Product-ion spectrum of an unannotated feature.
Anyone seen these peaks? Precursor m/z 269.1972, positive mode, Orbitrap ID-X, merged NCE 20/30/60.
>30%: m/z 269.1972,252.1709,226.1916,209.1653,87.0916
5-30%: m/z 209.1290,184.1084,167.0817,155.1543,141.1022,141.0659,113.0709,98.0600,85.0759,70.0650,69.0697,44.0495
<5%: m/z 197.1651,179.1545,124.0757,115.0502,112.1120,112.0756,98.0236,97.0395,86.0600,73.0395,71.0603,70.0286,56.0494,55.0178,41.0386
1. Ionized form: [M+H]+
2. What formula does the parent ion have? C13H25N4O2+
3. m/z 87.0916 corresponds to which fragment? C4H11N2+
4. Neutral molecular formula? C13H24N4O2
5. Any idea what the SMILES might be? NC(=O)NCCC(=O)N1CCN(C2CCCC2)CC1
